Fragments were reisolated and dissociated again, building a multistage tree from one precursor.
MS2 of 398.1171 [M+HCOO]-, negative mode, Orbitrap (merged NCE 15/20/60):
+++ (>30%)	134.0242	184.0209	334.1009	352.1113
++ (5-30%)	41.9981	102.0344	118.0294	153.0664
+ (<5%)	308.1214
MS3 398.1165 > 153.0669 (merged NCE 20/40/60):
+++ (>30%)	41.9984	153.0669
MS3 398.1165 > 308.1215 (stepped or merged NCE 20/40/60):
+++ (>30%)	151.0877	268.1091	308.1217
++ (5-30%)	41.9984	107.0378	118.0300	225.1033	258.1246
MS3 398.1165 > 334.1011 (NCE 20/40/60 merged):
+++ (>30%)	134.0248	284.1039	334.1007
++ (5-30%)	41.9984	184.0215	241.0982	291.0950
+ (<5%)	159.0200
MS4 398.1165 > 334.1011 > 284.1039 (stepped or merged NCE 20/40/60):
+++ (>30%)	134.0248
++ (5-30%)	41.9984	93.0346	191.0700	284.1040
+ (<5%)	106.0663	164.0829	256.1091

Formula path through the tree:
C17H18F2N3O6- -(C10H9F2NO4)-> C7H9N2O2-
C17H18F2N3O6- -(C2H2O4)-> C15H16F2N3O2-
C17H18F2N3O6- -(CH4O3)-> C16H14F2N3O3- -(CF2)-> C15H14N3O3-
Determine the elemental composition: C16H17F2N3O4
Assigned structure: NC(=O)C1(NC(=O)CN2C(=O)C(F)(F)Oc3ccccc32)CCCC1
